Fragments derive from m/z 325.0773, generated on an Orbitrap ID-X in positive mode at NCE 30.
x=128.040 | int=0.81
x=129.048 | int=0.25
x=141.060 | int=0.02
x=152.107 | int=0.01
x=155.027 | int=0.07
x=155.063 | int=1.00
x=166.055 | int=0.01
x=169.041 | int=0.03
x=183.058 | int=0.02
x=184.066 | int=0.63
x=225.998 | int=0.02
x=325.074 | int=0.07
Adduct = [M+H]+
Formula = C15H17ClN2O2S
Precursor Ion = C15H18ClN2O2S+
Smiles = Cc1cc(Cl)ccc1OC(C)C(=O)Nc1nc(C)c(C)s1
